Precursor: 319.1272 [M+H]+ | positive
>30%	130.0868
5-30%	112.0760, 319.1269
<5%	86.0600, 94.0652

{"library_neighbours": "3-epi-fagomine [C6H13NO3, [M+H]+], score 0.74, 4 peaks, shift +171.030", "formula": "C14H17F3N2O3", "smiles": "CC(C(=O)Nc1ccccc1C(F)(F)F)N1CC(O)C(O)C1", "instrument": "Bruker timsTOF Pro 2", "collision_energy": "stepped 20/40/60 eV", "ccs": "168.6"}
